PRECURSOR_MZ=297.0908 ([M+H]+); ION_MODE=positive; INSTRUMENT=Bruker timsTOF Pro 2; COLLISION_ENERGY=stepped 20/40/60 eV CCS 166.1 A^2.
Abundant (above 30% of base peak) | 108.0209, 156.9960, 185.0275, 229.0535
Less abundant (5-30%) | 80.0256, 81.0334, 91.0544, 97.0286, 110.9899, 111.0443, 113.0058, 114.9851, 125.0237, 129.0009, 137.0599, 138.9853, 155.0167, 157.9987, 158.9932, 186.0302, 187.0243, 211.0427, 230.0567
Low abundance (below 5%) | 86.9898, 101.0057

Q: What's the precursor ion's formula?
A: C13H17N2O4S+
Q: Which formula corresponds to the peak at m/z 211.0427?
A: C10H11O3S+
Q: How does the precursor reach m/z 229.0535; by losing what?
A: C3H4N2
Q: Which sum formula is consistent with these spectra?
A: C13H16N2O4S
Q: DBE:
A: 7
Q: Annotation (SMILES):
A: CCOc1ccc(S(=O)(=O)n2ccnc2)c(OCC)c1
